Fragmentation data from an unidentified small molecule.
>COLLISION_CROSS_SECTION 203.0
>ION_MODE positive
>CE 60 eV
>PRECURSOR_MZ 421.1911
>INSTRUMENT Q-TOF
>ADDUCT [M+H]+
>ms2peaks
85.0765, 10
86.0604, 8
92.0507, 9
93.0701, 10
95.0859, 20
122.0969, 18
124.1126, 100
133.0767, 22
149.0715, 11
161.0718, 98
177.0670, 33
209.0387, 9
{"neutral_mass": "420.1831", "precursor_ion": "C20H29N4O4S+", "fragments": "161.0718 C9H9N2O+; 133.0767 C8H9N2+; 124.1126 C8H14N+", "formula": "C20H28N4O4S", "rdbe": "9", "groups": "amide, sulfonamide, benzene ring, piperazine, imidazole", "smiles": "CC(=O)N1CCN(S(=O)(=O)c2ccc3c(c2)n(C)c(=O)n3C)CC12CCCCC2"}
